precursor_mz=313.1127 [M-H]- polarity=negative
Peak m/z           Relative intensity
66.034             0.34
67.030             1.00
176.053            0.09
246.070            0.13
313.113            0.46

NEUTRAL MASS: 314.1201
FORMULA: C16H18N4OS
FRAGMENTS: 246.070 C12H12N3OS-; 67.030 C3H3N2-; 66.034 C4H4N-
SMILES: c1ccn(C(CC(=O)NCCn2ccnc2)c2ccsc2)c1
NAME: EiM08-39310
INSTRUMENT: Orbitrap ID-X
COLLISION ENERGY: NCE 20/30/60 merged
